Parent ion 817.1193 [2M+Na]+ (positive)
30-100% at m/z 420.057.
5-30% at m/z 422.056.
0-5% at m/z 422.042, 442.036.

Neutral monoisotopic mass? 397.0654
Neutral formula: C17H19NO6S2
Which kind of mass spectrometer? Bruker timsTOF Pro 2
Which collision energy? 40 eV
Collision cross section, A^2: 269.7
